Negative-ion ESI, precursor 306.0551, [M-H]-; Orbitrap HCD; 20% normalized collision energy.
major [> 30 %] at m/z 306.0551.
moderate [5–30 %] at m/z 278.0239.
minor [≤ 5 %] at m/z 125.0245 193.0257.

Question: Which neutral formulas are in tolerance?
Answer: C12H15ClFNO5 (+0.3 ppm), C13H13N3O4S (-1.0 ppm), C13H16ClF2NOS (+4.7 ppm); 31 CHNOPSFCl formulas within 5 ppm
Question: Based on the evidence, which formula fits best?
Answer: C13H13N3O4S
Question: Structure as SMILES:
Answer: COc1coc(C(=O)Nc2nnc(C3CCC3)s2)cc1=O
Question: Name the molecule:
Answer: N-(5-cyclobutyl-1,3,4-thiadiazol-2-yl)-5-methoxy-4-oxo-4H-pyran-2-carboxamide
